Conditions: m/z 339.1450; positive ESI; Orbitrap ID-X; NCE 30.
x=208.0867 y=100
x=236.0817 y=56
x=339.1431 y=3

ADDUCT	[M+H]+
NEUTRAL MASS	338.1379
FORMULA	C18H18N4O3
PRECURSOR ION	C18H19N4O3+
FRAGMENTS	236.0817 C14H10N3O+, 208.0867 C13H10N3+
SMILES	CCOC(=O)CNC(=O)Cn1c(-c2cccnc2)nc2ccccc21
